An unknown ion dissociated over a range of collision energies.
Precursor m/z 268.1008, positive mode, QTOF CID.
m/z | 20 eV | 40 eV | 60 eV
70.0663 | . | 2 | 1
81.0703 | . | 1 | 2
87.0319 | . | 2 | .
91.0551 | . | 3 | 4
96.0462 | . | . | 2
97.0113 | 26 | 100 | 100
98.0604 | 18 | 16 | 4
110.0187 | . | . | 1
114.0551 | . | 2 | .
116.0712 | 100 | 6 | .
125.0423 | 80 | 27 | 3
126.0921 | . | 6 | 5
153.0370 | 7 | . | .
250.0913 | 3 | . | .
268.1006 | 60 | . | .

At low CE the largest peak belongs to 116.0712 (C5H10NO2+); by high CE, 97.0113 (C5H5S+) is largest.
adduct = [M+H]+
fragments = 125.0423 C7H9S+; 116.0712 C5H10NO2+; 98.0604 C5H8NO+; 97.0113 C5H5S+
formula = C13H17NO3S
smiles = CC(Cc1cccs1)C(=O)N1CCC(C(=O)O)C1
